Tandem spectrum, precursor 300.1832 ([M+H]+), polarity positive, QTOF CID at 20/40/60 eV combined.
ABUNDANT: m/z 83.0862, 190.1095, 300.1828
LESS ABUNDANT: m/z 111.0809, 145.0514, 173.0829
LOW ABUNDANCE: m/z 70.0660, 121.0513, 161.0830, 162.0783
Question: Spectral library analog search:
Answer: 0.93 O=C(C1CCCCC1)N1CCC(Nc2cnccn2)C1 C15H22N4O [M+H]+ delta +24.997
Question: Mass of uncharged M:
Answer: 299.1746
Question: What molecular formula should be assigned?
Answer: C16H21N5O
Question: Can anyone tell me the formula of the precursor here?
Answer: C16H22N5O+
Question: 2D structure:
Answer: N#Cc1cnc(NC2CCN(C(=O)C3CCCCC3)C2)cn1
